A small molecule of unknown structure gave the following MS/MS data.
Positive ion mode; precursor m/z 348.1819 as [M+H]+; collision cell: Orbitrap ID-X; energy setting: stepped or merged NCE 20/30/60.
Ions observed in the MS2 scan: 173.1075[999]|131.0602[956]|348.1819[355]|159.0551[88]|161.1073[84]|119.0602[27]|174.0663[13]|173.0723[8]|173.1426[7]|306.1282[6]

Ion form [M+H]+; neutral M computed as 348.1819 - 1.0073 = 347.1746.
A 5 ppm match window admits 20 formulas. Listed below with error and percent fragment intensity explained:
C20H21N5O 0.0 ppm, 99%
C17H22FN5O2 -3.3 ppm, 99%
C15H21F4N5 +3.8 ppm, 94%
C9H24ClF2N9O -4.1 ppm, 50%
C18H26N3O2P -4.7 ppm, 99%
Equal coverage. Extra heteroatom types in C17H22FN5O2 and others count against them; C20H21N5O stands (0.0 ppm, RDBE 13).
Breaking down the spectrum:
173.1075 C11H13N2+, loss of C9H9N3O
161.1073 C10H13N2+, loss of C10H9N3O
159.0551 C9H7N2O+, loss of C11H15N3
131.0602 C8H7N2+, loss of C12H15N3O
Pretty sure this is 1-METHYL-N-{[1-(PROPAN-2-YL)-1H-1,3-BENZODIAZOL-5-YL]METHYL}-1H-INDAZOLE-3-CARBOXAMIDE, C20H21N5O, SMILES c1ccc2c(c1)c(C(=O)NCc1ccc3c(c1)ncn3C(C)C)nn2C.
